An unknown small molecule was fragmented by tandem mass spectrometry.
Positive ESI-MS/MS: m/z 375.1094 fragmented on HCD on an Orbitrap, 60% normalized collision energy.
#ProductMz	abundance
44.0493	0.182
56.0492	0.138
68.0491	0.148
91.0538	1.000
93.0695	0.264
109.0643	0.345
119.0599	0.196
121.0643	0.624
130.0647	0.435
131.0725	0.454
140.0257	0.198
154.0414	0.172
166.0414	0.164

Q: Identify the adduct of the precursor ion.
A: [M+H]+
Q: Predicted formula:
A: C19H19ClN2O4
Q: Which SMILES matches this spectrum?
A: Cc1ccccc1OCC(=O)NCC1CN(c2cccc(Cl)c2)C(=O)O1
